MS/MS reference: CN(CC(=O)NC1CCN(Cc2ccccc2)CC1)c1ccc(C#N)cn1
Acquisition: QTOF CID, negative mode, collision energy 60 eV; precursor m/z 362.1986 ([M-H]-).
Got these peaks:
{"msms": {"103.030": 100,"117.046": 9,"133.062": 8,"144.057": 7,"146.069": 6,"157.027": 8}}
